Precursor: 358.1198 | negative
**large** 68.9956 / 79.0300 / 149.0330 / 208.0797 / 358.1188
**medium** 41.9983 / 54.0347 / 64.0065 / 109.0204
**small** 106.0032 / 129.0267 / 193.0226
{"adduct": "[M-H]-", "candidate_formulas": "C21H17N3O3 (+0.2 ppm), C16H20F3N3OS (-2.3 ppm), C11H18FN9O2S (-4.9 ppm); 41 CHNOPSFCl formulas within 5 ppm", "formula": "C16H20F3N3OS", "diagnostic_ions": "41.9983 = cyanate", "rdbe": "7", "class": "Pyrazoles", "name": "Penthiopyrad", "smiles": "CC(C)CC(C)c1sccc1NC(=O)c1cn(C)nc1C(F)(F)F", "instrument": "Orbitrap ID-X, MSn scans merged into one pseudo-MS2", "collision_energy": "NCE 20/30/40/60 merged"}
